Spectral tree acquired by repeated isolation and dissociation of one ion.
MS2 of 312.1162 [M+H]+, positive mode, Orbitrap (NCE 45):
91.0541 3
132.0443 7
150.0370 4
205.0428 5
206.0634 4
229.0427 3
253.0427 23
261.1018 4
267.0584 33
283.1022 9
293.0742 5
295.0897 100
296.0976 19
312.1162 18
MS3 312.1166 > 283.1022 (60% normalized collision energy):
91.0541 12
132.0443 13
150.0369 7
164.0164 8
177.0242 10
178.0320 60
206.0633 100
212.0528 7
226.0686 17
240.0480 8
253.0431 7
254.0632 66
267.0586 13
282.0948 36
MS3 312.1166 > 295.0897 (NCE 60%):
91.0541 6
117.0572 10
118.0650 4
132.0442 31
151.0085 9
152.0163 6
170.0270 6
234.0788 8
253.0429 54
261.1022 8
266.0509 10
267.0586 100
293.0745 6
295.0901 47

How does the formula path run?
C17H18N3OS+ -(HN2)-> C17H17NOS+
C17H18N3OS+ -(H3N)-> C17H15N2OS+
formula: C17H17N3OS
smiles: n1c(Cc2ccccc2)n(N)c(=O)c2c3c(sc12)CCCC3
